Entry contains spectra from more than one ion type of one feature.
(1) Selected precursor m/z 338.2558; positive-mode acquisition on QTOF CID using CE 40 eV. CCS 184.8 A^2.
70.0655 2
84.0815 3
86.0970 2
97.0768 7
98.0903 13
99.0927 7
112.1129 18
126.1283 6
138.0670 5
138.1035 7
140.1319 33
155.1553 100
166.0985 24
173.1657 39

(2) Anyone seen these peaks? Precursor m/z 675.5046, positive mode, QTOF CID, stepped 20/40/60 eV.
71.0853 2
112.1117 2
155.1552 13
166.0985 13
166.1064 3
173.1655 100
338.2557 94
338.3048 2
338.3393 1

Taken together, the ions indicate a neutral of 337.2485 from 338.2558 as [M+H]+; 337.2487 from 675.5046 as [2M+H]+.
{"formula": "C17H31N5O2", "fragments": "from the [M+H]+ precursor, 173.1657 C9H21N2O+, 166.0985 C8H12N3O+, 155.1553 C9H19N2+, 140.1319 C8H16N2+, 112.1129 C7H14N+", "smiles": "CCn1nc(C)c(NC(=O)N2CCN(CC(C)(C)O)CC2C)c1C"}
